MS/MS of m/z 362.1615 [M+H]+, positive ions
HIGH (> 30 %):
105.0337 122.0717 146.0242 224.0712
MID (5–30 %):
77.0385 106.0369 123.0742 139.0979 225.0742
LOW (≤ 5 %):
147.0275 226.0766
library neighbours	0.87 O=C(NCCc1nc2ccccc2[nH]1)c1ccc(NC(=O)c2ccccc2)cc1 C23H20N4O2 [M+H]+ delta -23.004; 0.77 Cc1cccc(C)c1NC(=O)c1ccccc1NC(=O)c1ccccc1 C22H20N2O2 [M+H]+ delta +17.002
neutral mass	361.1539
candidate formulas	C20H19N5O2 (+1.0 ppm), C11H26Cl2FN7O (-4.9 ppm), C9H25ClFN9OS (-9.2 ppm), C10H22F3N7O2S (+9.5 ppm); 65 CHNOPSFCl formulas within 10 ppm
formula	C20H19N5O2
fragments	224.0712 C14H10NO2+; 146.0242 C8H4NO2+; 122.0717 C6H8N3+; 105.0337 C7H5O+; 77.0385 C6H5+
diagnostic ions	105.0337 = benzoyl, 77.0385 = phenyl
rdbe	14
smiles	O=C(NCCNc1ncccn1)c1ccccc1NC(=O)c1ccccc1
instrument	Bruker timsTOF Pro 2
collision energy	40 eV
ccs	180.1
